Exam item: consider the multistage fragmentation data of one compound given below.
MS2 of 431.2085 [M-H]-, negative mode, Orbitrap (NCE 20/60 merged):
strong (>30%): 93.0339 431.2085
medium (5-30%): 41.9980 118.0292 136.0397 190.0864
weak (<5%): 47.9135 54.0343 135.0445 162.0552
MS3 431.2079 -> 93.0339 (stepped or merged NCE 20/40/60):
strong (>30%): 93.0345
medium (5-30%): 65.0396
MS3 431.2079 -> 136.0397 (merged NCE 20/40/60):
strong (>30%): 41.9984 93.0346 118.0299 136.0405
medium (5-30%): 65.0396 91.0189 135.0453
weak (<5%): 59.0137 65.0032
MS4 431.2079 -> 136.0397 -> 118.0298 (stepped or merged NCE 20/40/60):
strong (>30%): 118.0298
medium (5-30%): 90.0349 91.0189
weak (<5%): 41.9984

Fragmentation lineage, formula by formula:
C25H27N4O3- -(C19H22N4O2)-> C6H5O-
C25H27N4O3- -(C18H21N3O)-> C7H6NO2- -(H2O)-> C7H4NO-
1. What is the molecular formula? C25H28N4O3
2. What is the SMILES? c1(OC)ccccc1C(=O)NC1CCN(C(=O)c2cc(-c3ccc(C)cc3C)n[nH]2)CC1
